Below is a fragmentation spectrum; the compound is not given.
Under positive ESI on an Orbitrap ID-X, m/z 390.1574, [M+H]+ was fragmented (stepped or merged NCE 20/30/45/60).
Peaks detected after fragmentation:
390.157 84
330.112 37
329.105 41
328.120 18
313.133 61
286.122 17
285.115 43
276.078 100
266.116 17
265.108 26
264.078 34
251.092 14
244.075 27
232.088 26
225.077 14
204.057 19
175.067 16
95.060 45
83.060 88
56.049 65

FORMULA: C18H20FN5O4
NAME: Gemifloxacin
SMILES: CON=C1CN(c2nc3c(cc2F)c(=O)c(C(=O)O)cn3C2CC2)CC1CN
